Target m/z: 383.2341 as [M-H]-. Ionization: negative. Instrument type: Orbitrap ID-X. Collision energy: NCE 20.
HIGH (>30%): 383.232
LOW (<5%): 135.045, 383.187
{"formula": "C23H32N2O3", "rdbe": "9", "class": "Organoheterocyclic compounds > Isoindoles and derivatives > Isoindoles", "groups": "phenol, alcohol, benzene ring", "smiles": "CC1CCC2C(C)(C)C(O)CCC2(C)C12Cc1c(O)cc3c(c1O2)C(N)=NC3"}
